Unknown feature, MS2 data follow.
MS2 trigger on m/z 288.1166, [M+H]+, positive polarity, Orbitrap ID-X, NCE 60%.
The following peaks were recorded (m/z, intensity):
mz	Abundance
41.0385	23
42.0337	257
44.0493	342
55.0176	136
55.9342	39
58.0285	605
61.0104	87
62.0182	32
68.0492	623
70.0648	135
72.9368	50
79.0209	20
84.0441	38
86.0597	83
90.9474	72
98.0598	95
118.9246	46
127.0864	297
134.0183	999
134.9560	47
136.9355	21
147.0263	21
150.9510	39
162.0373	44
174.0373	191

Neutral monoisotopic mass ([M+H]+): 288.1166 - 1.0073 = 287.1093 Da
With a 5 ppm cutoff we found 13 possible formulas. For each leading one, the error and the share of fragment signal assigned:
C9H16F3N3O4 +0.1 ppm, 67%
C15H17N3OS +0.3 ppm, 93%
C7H19ClFN7S -0.7 ppm, 59%
C12H18FN3O2S -3.7 ppm, 88%
C12H15F2N3O3 +4.1 ppm, 61%
In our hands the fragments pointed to C15H17N3OS: +0.3 ppm, RDBE 9.
How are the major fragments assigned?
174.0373 C10H8NS+, loss of C5H10N2O
127.0864 C6H11N2O+, loss of C9H7NS
98.0598 C5H8NO+, loss of C10H10N2S
70.0648 C4H8N+, loss of C11H10N2OS
68.0492 C4H6N+, loss of C11H12N2OS
58.0285 C2H4NO+, loss of C13H14N2S
55.0176 C3H3O+, loss of C12H15N3S
44.0493 C2H6N+, loss of C13H12N2OS
42.0337 C2H4N+, loss of C13H14N2OS
Bond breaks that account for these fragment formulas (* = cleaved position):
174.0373 *Cc1nc(-c2ccccc2)cs1
127.0864 *CN1CC(C(=O)NC)C1
70.0648 *CN1CC(*)C1
68.0492 *CN1CC(*)C1
Output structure CNC(=O)C1CN(Cc2nc(-c3ccccc3)cs2)C1, formula C15H17N3OS.
